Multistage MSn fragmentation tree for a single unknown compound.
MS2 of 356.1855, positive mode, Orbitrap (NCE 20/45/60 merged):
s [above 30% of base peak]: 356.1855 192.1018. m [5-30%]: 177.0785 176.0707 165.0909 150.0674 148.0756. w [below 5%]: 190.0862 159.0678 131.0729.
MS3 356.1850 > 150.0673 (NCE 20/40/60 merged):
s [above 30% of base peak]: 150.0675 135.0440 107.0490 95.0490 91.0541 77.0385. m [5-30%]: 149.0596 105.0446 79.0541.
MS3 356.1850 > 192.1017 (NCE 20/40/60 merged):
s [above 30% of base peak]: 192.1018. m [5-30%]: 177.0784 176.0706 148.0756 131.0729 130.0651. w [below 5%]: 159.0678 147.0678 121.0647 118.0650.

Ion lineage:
C21H26NO4+ -(C12H16NO2)-> C9H10O2+
C21H26NO4+ -(C10H12O2)-> C11H14NO2+
{"adduct": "[M+H]+", "formula": "C21H25NO4", "class": "Alkaloids and derivatives / Protoberberine alkaloids and derivatives", "smiles": "O(C)c1ccc2c(c1OC)CN1CCc3cc(OC)c(OC)cc3C1C2", "name": "Rotundine", "reported_from": "Corydalis cava, Stephania venosa, Corydalis yanhusuo and 48 more"}
